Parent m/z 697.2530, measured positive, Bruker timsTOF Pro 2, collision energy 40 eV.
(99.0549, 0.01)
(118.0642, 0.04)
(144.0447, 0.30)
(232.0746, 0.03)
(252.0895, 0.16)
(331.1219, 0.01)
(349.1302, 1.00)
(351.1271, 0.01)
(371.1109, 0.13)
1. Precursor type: [2M+H]+
2. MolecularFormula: C19H16N4O3
3. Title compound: N-{4-[(5-methyl-1,3,4-oxadiazol-2-yl)methoxy]phenyl}-1H-indole-6-carboxamide
4. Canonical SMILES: Cc1nnc(COc2ccc(NC(=O)c3ccc4cc[nH]c4c3)cc2)o1
